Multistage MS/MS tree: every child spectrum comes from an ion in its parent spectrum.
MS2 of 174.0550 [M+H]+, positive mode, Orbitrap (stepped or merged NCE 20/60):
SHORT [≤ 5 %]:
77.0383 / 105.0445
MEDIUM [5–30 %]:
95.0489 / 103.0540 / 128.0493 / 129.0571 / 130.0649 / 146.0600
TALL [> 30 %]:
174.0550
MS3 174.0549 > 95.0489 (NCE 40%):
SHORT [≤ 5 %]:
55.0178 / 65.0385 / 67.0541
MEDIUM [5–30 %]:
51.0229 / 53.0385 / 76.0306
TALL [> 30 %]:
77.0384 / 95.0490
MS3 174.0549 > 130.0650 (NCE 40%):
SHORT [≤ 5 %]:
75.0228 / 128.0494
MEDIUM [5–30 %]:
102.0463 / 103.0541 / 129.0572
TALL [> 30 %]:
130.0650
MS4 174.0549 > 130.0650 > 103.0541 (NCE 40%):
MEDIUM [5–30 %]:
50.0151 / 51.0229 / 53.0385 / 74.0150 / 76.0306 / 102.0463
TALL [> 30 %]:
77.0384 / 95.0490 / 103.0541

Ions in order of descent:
C10H8NO2+ -(CO2)-> C9H8N+ -(CHN)-> C8H7+
Which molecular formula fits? C10H7NO2
Suggested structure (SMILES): c1ccc2cnccc2c1C(=O)O
Q: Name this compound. Isoquinoline-5-carboxylic acid
